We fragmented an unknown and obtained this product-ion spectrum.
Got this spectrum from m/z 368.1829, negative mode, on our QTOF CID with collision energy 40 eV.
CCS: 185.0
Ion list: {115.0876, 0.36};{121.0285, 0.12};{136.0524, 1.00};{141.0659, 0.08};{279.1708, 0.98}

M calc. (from [M+HCOO]-): 368.1829 - 44.9982 = 323.1847 Da
Taking C16H25N3O4 from the 24 candidates at 10 ppm (+0.6 ppm error, RDBE 6).
Peak-by-peak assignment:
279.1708 C15H23N2O3-, loss of C2H3NO3
141.0659 C6H9N2O2-, loss of C11H17NO4
136.0524 C6H6N3O-, loss of C11H20O5
121.0285 C7H5O2-, loss of C10H21N3O4
115.0876 C5H11N2O-, loss of C12H15NO5
Fragment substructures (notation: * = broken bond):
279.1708 *NC(C(=O)NCCc1ccc(OC)c(OC)c1)C(C)C
141.0659 *C(=O)C(NC(N)=O)C(C)C
115.0876 *C(NC(N)=O)C(C)C
Correct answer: COc1ccc(CCNC(=O)C(NC(N)=O)C(C)C)cc1OC with formula C16H25N3O4
